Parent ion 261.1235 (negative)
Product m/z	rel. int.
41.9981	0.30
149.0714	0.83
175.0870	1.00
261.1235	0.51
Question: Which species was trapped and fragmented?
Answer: [M-H]-
Question: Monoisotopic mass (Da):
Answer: 262.1317
Question: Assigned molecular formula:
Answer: C14H18N2O3
Question: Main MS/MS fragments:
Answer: 175.0870 C10H11N2O-; 149.0714 C8H9N2O-; 41.9981 CNO-
Question: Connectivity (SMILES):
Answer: Cc1cc(C)nc(C(=O)NC2CC(CC(=O)O)C2)c1
Question: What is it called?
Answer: 2-[3-(4,6-dimethylpyridine-2-amido)cyclobutyl]acetic acid
Question: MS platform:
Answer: Orbitrap ID-X
Question: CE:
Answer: NCE 30
